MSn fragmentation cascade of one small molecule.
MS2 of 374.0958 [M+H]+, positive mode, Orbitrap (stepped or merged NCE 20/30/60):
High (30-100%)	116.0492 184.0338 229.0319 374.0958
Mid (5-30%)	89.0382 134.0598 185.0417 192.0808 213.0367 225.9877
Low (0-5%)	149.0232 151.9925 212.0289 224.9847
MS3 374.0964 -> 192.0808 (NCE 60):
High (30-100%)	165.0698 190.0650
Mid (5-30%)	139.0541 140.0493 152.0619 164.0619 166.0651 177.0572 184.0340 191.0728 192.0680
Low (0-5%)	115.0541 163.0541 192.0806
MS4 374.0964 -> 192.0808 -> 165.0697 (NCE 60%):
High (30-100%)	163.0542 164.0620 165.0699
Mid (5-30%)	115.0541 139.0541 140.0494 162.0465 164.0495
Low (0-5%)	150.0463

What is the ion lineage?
C21H16N3O2S+ -(C7H6N2O2S)-> C14H10N+ -(CHN)-> C13H9+
FORMULA	C21H15N3O2S
SMILES	N#Cc1ccccc1CN1N=C(c2ccccc2)c2ccccc2S1(=O)=O
